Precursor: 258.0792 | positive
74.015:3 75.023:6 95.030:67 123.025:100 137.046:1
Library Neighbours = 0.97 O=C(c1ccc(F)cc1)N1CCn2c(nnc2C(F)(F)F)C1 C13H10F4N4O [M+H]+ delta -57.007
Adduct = [M+H]+
Neutral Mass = 257.0713
Candidate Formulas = C11H15NO4S (-1.0 ppm), C12H8FN5O (+2.5 ppm), C13H17Cl2N (-7.3 ppm); 23 CHNOPSFCl formulas within 10 ppm
Formula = C12H8FN5O
Precursor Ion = C12H9FN5O+
Groups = amide, benzene ring, pyrimidine, aryl fluoride
Smiles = O=C(Nc1ccnc2ncnn12)c1ccc(F)cc1
Instrument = Bruker timsTOF Pro 2
Collision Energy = 40 eV
Ccs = 155.4
